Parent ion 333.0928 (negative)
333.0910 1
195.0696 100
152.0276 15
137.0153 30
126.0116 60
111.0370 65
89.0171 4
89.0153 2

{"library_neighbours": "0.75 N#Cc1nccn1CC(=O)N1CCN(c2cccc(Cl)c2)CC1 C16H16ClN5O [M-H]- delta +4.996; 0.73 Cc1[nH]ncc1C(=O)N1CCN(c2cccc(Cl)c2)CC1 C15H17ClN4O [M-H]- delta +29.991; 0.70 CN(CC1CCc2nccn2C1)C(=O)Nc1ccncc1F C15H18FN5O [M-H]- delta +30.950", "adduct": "[M-H]-", "formula": "C16H16ClFN4O", "smiles": "O=C(Nc1ccncc1F)N1CCN(c2cccc(Cl)c2)CC1", "instrument": "Bruker timsTOF Pro 2", "collision_energy": "40 eV", "ccs": "182.6"}
